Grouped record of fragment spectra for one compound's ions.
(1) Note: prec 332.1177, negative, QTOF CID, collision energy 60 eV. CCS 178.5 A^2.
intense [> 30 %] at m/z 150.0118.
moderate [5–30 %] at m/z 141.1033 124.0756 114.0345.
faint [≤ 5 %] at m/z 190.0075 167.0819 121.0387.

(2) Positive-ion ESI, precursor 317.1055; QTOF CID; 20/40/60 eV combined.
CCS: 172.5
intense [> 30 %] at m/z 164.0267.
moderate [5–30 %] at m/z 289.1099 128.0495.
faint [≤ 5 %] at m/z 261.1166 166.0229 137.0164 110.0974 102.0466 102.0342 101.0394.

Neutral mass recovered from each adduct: 333.1250 from 332.1177 as [M-H]-; 333.1248 from 317.1055 as [M+H-NH3]+.
1. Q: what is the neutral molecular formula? C17H20ClN3O2
2. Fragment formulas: from the [M+H-NH3]+ precursor, 289.1099 C16H18ClN2O+; 164.0267 C9H7ClN+; 128.0495 C9H6N+
3. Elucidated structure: NC(=O)C1(NC(=O)Cn2ccc3ccc(Cl)cc32)CCCCC1
